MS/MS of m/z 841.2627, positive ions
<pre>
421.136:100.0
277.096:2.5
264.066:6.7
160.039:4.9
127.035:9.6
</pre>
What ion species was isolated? [2M+H]+. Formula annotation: C24H18F2N2O3. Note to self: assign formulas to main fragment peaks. 421.136 C24H19F2N2O3+, 264.066 C16H10NO3+, 160.039 C9H6NO2+, 127.035 C7H5F2+. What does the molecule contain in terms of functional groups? amide; imide; benzene ring; aryl fluoride. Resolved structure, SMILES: CN(Cc1ccc(F)c(F)c1)C(=O)c1ccc(CN2C(=O)c3ccccc3C2=O)cc1. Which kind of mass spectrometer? Bruker timsTOF Pro 2. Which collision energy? 20/40/60 eV combined. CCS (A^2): 271.2.
